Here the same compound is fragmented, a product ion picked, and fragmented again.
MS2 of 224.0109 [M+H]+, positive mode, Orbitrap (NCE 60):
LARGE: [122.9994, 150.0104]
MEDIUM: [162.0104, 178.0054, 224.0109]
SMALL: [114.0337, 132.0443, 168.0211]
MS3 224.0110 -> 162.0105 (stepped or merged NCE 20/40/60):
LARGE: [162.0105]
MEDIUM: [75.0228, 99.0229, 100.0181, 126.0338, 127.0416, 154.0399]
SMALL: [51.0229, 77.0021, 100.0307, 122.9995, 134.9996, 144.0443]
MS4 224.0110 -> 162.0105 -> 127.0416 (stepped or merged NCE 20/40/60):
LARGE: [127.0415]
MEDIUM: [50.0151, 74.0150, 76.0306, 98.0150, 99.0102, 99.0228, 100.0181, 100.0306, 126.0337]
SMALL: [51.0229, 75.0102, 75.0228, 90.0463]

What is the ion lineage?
C10H7ClNO3+ -(CH2O3)-> C9H5ClN+ -(Cl)-> C9H5N+
Formula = C10H6ClNO3
Smiles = C(=O)(O)c1c[nH]c2ccc(Cl)cc2c1=O
